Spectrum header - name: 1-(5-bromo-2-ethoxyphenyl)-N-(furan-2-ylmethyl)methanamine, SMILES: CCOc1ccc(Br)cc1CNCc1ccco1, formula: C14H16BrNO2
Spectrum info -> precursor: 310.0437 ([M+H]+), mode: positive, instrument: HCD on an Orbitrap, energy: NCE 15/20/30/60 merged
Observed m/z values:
53.038 <16.3> [C4H5+]  78.046 <5.6>  81.033 <100.0> [C5H5O+]  89.038 <3.4> [C7H5+]  90.046 <15.5> [C7H6+]  91.054 <7.0> [C7H7+]  105.070 <2.3> [C8H9+]  106.077 <7.0> [C8H10+]  119.049 <4.0> [C8H7O+]  133.065 <5.2> [C9H9O+]  134.072 <27.3> [C9H10O+]  168.965 <28.9> [C7H6Br+]  184.960 <12.5> [C7H6BrO+]  184.996 <3.6> [C8H10Br+]  212.991 <60.7> [C9H10BrO+]  293.017 <2.7> [C14H14BrO2+]
